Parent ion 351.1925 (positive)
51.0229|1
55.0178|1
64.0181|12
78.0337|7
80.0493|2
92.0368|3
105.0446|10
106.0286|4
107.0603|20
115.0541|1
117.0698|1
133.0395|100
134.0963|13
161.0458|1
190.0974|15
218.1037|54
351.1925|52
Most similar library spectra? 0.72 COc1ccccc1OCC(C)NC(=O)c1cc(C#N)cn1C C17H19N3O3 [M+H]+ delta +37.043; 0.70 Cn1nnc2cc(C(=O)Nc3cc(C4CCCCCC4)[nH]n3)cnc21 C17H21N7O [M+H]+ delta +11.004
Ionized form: [M+H]+
What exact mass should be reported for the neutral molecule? 350.1855
Which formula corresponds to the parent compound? C19H22N6O
Write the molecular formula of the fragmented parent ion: C19H23N6O+
Product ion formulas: 218.1037 C10H12N5O+; 134.0963 C9H12N+; 107.0603 C6H7N2+; 92.0368 C5H4N2+; 64.0181 C4H2N+
Moieties: amide; tertiary amine; benzene ring; pyridine
Report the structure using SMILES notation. CC(CNC(=O)c1cnc2c(c1)nnn2C)N1CCc2ccccc2C1
Instrument: Orbitrap ID-X, MSn scans merged into one pseudo-MS2
Collision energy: merged NCE 15/20/30/40/60
